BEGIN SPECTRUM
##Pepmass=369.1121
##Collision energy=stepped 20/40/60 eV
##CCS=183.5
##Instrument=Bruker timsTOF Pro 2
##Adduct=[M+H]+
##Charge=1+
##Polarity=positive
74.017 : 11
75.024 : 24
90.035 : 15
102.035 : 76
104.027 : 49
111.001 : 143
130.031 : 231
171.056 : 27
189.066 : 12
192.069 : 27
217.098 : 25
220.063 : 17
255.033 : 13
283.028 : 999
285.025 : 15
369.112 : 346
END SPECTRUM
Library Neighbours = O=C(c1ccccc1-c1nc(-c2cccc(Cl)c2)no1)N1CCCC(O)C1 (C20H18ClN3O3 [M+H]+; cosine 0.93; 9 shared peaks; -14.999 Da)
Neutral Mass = 368.1040
Candidate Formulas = C19H17ClN4O2 (+2.2 ppm), C9H24Cl2FN6O2P (-3.0 ppm), C11H21ClF4N4OS (-3.4 ppm), C15H23Cl2FN2O3 (-5.8 ppm); 138 CHNOPSFCl formulas within 10 ppm
Formula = C19H17ClN4O2
Fragments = 283.028 C15H8ClN2O2+; 130.031 C8H4NO+; 111.001 C6H4Cl+
Smiles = NC1CCN(C(=O)c2ccccc2-c2nc(-c3cccc(Cl)c3)no2)C1
